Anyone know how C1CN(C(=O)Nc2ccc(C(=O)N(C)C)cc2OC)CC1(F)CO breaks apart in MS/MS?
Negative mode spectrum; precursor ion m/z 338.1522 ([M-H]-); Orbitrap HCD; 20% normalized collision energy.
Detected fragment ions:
80.0498 64
193.0970 55
203.0450 62
318.1446 100
